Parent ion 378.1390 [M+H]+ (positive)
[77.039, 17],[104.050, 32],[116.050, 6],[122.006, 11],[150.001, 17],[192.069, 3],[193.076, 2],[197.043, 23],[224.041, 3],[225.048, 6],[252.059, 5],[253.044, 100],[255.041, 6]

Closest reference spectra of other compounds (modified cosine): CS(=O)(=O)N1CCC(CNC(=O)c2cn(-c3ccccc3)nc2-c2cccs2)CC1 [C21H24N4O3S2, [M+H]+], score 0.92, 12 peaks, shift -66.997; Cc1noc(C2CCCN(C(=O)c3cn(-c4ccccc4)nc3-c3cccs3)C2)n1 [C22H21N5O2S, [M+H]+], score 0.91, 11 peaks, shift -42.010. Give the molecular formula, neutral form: C20H19N5OS. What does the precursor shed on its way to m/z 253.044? C6H11N3. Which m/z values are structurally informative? 77.039 = phenyl. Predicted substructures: amide; benzene ring; thiophene; imidazole; pyrazole. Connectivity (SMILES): c1ccccc1-n1cc(C(=O)NCCCn2ccnc2)c(-c2cccs2)n1. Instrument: Bruker timsTOF Pro 2. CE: 60 eV. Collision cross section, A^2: 195.6.
